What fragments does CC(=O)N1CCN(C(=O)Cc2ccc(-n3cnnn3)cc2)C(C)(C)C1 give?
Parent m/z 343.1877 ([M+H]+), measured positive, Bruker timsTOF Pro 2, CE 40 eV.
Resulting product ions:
+++ (> 30 %): 131.061 / 140.108 [C8H14NO+] / 202.098 | ++ (5–30 %): 86.061 [C4H8NO+] / 98.097 [C6H12N+] / 139.123 [C8H15N2+] / 141.103 [C7H13N2O+] / 159.056 | + (≤ 5 %): 161.083 [C8H9N4+]
